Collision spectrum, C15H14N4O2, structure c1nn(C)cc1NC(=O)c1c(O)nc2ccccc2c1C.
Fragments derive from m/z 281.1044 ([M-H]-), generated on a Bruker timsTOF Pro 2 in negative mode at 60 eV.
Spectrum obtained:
strong (>30%): 158.061 [C10H8NO-] 130.066 [C9H8N-] 140.050 [C10H6N-]
medium (5-30%): 157.054
weak (<5%): 159.070 184.054
CCS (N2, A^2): 166.8
